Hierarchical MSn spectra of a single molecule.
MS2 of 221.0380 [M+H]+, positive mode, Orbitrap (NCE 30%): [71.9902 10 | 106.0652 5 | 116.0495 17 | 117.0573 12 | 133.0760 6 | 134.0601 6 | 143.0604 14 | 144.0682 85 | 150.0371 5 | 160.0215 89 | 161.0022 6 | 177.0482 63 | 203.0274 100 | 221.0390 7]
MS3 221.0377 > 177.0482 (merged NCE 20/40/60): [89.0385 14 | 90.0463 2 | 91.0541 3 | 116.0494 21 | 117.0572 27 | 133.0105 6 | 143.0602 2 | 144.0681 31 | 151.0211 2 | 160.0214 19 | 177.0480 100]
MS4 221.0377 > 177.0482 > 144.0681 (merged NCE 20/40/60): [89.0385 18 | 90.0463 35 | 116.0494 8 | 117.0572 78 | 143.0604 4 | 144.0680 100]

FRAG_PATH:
C10H9N2O2S+ -(CO2)-> C9H9N2S+ -(HS)-> C9H8N2+
FORMULA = C10H8N2O2S
NAME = 4-amino-3-phenyl-1,2-thiazole-5-carboxylic acid
SMILES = Nc1c(-c2ccccc2)nsc1C(=O)O
